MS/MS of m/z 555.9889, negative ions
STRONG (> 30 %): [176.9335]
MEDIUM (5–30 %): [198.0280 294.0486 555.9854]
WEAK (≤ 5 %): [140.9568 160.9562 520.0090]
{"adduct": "[M+Cl]-", "candidate_formulas": "C26H9Cl2N7O2 (0.0 ppm), C12H16ClF3N9O3PS2 (-0.1 ppm), C20H16Cl2F3N3O4S (+0.8 ppm), C22HF6N9O (-2.5 ppm); 294 CHNOPSFCl formulas within 5 ppm", "formula": "C20H16Cl2F3N3O4S", "fragments": "198.0280 C8H3F3N3-; 176.9335 C6H3Cl2S-", "rdbe": "12", "class": "Azoles / Triazoles", "smiles": "OCC1OC(Sc2ccc(Cl)c(Cl)c2)C(O)C(n2cc(-c3cc(F)c(F)c(F)c3)nn2)C1O", "instrument": "Orbitrap ID-X", "collision_energy": "stepped or merged NCE 20/30/60"}
